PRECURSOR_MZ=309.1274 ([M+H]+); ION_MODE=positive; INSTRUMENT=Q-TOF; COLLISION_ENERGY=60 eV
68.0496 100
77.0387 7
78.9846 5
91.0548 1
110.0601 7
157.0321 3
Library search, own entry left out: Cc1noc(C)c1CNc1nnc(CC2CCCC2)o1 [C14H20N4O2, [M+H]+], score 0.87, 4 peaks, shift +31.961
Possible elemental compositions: C15H17F5O (+0.5 ppm), C15H20N2O3S (+2.1 ppm), C14H22ClFO4 (+3.4 ppm), C12H19ClF2N4O (-4.6 ppm), C11H20N2O8 (-6.0 ppm); 41 CHNOPSFCl formulas within 10 ppm
Which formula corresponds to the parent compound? C15H20N2O3S
Label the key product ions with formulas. 110.0601 C6H8NO+, 78.9846 CH3O2S+, 77.0387 C6H5+, 68.0496 C4H6N+
Which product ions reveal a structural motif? 77.0387 = phenyl
Proposed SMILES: c1ccccc1S(=O)(=O)CCN(C)Cc1c(C)noc1C
Identity: [2-(benzenesulfonyl)ethyl][(3,5-dimethyl-1,2-oxazol-4-yl)methyl]methylamine
